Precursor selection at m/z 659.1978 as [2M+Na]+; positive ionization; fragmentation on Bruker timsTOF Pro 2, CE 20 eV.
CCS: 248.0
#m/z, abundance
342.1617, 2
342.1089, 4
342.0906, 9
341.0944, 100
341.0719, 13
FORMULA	C16H18N2O3S
